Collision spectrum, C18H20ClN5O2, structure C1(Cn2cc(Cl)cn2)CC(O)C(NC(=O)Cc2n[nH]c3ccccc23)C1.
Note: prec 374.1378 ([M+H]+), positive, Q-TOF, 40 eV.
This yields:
high (30-100%): 159.0559 [C9H7N2O+], 131.0609 [C8H7N2+], 96.0816 [C6H10N+], 79.0549 [C6H7+]
mid (5-30%): 199.0639 [C9H12ClN2O+], 158.0718 [C9H8N3+], 114.0920 [C6H12NO+], 103.0065 [C3H4ClN2+], 97.0651 [C6H9O+], 77.0393 [C6H5+]
low (0-5%): 181.0536 [C9H10ClN2+]
Collision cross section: 190.3
